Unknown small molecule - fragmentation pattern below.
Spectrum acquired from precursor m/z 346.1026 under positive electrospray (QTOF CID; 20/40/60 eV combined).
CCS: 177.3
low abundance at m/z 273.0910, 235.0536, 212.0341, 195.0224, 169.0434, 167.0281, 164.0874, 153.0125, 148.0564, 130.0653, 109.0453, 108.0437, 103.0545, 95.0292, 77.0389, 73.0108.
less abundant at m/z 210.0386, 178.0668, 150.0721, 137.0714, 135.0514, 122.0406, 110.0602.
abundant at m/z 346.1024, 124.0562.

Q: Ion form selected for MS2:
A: [M+H]+
Q: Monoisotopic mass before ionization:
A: 345.0947
Q: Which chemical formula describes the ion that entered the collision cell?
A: C17H17FN3O2S+
Q: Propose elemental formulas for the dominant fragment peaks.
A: 210.0386 C10H9FNOS+, 178.0668 C10H9FNO+, 169.0434 C7H9N2OS+, 150.0721 C9H9FN+, 137.0714 C7H9N2O+, 124.0562 C7H7FN+, 122.0406 C7H5FN+, 95.0292 C6H4F+
Q: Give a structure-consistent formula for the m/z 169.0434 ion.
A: C7H9N2OS+
Q: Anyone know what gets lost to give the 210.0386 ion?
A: C7H8N2O
Q: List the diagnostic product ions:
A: 77.0389 = phenyl
Q: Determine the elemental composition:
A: C17H16FN3O2S
Q: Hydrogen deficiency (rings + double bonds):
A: 11
Q: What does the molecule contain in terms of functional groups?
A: lactam, thioether, benzene ring, pyrimidine, aryl fluoride
Q: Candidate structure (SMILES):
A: O=C1C(Sc2nc(=O)ccn2C2CC2)CCN1c1ccccc1F
